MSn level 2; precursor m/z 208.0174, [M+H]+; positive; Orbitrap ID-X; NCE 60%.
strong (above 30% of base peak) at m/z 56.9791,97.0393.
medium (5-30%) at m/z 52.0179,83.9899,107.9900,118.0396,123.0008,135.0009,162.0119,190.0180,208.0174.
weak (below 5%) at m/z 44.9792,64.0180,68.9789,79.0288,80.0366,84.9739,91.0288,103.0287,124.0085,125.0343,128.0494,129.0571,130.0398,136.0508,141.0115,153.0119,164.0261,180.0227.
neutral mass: 207.0102
fragments: 180.0227 C7H6N3OS+; 162.0119 C7H4N3S+; 83.9899 C3H2NS+; 79.0288 C4H3N2+
neutral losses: CO (carbon monoxide) to 180.0227; CH2O2 (formic acid (or H2O + CO)) to 162.0119
formula: C8H5N3O2S
rdbe: 8
groups: carboxylic acid, thiazole
smiles: O=C(O)c1csc(-c2cnccn2)n1
